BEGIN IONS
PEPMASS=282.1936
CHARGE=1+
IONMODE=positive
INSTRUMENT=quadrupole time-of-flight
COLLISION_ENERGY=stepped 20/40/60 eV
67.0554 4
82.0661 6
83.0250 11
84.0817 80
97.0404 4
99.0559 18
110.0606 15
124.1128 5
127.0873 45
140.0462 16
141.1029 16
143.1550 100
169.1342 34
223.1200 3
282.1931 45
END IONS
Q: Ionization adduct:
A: [M+H]+
Q: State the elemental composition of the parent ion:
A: C13H24N5O2+
Q: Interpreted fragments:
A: 169.1342 C9H17N2O+, 143.1550 C8H19N2+, 141.1029 C7H13N2O+, 140.0462 C5H6N3O2+, 127.0873 C6H11N2O+, 110.0606 C6H8NO+, 99.0559 C4H7N2O+, 84.0817 C5H10N+
Q: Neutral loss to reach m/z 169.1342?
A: C4H7N3O
Q: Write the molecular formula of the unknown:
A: C13H23N5O2
Q: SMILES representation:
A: Cc1noc(CNC(=O)N2CCC(NC(C)C)CC2)n1
